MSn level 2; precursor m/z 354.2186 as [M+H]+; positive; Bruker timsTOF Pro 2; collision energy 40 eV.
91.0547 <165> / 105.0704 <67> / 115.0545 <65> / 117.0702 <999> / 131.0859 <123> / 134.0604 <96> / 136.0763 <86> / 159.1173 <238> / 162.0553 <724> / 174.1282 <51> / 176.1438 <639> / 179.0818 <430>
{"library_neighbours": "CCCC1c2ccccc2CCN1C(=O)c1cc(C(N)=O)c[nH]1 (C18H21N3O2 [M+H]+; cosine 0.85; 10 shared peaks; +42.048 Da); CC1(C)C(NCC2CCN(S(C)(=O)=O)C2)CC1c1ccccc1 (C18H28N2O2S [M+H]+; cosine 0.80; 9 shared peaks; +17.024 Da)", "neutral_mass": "353.2103", "formula": "C21H27N3O2", "fragments": "176.1438 C12H18N+, 162.0553 C9H8NO2+, 117.0702 C9H9+", "diagnostic_ions": "91.0547 = benzyl/tropylium", "rdbe": "10", "smiles": "CCc1c(C(=O)N2C(C)CC(c3ccccc3)C2C)[nH]c(C)c1C(N)=O"}
